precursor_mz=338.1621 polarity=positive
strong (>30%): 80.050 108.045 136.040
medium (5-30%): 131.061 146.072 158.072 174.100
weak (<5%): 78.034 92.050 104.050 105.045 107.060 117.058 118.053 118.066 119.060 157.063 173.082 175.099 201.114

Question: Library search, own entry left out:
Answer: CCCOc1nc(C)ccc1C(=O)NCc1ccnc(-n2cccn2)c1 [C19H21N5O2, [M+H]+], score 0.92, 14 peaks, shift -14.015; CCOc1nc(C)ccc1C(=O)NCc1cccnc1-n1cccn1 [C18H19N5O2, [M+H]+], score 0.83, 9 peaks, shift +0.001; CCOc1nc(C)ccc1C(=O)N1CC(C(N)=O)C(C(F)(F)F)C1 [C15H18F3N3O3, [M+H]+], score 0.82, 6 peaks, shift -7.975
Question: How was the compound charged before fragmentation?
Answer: [M+H]+
Question: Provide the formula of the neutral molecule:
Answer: C18H19N5O2
Question: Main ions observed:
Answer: 146.072 C8H8N3+, 136.040 C7H6NO2+, 131.061 C8H7N2+, 108.045 C6H6NO+, 80.050 C5H6N+
Question: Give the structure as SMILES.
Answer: CCOc1nc(C)ccc1C(=O)NCc1ccnc(-n2cccn2)c1
Question: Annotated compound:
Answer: 2-ethoxy-6-methyl-N-{[2-(1H-pyrazol-1-yl)pyridin-4-yl]methyl}pyridine-3-carboxamide
Question: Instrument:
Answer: Bruker timsTOF Pro 2
Question: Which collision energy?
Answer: 60 eV
Question: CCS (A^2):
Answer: 186.3
